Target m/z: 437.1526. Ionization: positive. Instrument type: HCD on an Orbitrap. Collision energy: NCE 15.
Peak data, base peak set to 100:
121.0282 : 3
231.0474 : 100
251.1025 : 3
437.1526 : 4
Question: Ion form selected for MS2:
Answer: [M+H]+
Question: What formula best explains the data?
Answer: C24H24N2O4S
Question: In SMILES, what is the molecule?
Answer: COc1ccc(-c2cc(C(=O)N3CCN(C(=O)c4cccc(O)c4)CC3)sc2C)cc1
